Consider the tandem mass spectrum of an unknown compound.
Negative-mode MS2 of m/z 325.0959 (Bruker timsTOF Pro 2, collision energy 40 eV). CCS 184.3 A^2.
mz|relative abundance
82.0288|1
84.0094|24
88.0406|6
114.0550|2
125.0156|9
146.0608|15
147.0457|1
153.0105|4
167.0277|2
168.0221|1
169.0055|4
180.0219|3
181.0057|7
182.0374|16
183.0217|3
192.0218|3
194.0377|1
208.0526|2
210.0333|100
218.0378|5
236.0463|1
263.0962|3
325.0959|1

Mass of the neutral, [M-H]- basis: 325.0959 + 1.0073 = 326.1032 Da
Considering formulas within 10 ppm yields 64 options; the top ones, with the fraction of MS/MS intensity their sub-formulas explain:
C14H19N2O5P +0.1 ppm, 100%
C15H19ClN2O4 -0.5 ppm, 100%
C13H15FN4O5 +1.6 ppm, 99%
Fragment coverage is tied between C15H19ClN2O4 and C14H19N2O5P; the assignment is C15H19ClN2O4 (-0.5 ppm, RDBE 7).
Major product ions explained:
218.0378 C12H9ClNO-, loss of C3H9NO3
210.0333 C10H9ClNO2-, loss of C5H9NO2
182.0374 C9H9ClNO-, loss of C6H9NO3
181.0057 C9H6ClO2-, loss of C6H12N2O2
153.0105 C8H6ClO-, loss of C7H12N2O3
146.0608 C9H8NO-, loss of C6H10ClNO3
125.0156 C7H6Cl-, loss of C8H12N2O4
88.0406 C3H6NO2-, loss of C12H12ClNO2
84.0094 C3H2NO2-, loss of C12H16ClNO2
Bond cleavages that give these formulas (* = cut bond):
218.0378 *C1CN(C(=O)c2ccc(C)c(Cl)c2)CC1*
210.0333 *C(O)CN(*)C(=O)c1ccc(C)c(Cl)c1
153.0105 *C(=O)c1ccc(C)c(Cl)c1
125.0156 *c1ccc(C)c(Cl)c1
Correct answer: Cc1ccc(C(=O)N2CC(O)C(N(C)CC(=O)O)C2)cc1Cl with formula C15H19ClN2O4
